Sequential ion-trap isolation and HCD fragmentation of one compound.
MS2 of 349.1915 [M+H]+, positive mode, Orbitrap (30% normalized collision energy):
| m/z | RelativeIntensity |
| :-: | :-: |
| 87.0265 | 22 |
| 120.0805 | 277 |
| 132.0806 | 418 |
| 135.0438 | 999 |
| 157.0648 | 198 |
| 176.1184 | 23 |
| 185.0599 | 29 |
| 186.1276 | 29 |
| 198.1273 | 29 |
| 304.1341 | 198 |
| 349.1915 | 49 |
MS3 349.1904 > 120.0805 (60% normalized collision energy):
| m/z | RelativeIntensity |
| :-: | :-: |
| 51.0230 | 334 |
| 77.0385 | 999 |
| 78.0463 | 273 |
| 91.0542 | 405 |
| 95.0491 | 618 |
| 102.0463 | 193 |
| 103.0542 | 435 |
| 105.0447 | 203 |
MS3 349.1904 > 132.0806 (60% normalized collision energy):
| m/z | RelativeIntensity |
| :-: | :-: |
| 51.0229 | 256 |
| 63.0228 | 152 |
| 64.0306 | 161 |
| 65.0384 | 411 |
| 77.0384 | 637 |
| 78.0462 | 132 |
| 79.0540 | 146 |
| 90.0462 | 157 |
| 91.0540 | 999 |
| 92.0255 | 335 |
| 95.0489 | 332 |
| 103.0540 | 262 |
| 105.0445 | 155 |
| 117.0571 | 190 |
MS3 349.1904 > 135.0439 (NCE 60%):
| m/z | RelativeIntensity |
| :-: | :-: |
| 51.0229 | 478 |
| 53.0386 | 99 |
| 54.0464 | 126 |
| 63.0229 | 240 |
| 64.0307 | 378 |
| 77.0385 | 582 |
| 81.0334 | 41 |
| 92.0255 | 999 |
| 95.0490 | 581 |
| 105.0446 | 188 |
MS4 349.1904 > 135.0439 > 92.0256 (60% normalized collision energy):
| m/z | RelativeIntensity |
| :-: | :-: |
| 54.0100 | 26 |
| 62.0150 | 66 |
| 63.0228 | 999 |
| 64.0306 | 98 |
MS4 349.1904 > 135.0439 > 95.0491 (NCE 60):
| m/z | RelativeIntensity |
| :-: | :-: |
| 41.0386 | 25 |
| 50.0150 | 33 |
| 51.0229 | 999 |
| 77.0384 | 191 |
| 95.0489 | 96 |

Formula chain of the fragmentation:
C22H25N2O2+ -(C14H15NO2)-> C8H10N+
C22H25N2O2+ -(C13H15NO2)-> C9H10N+
C22H25N2O2+ -(C14H18N2)-> C8H7O2+ -(C2H3O)-> C6H4O+
C22H25N2O2+ -(C14H18N2)-> C8H7O2+ -(C2O)-> C6H7O+
{"formula": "C22H24N2O2", "smiles": "CCCn1cc2c3c(cccc31)CN(C(=O)c1ccc(OC)cc1)CC2"}
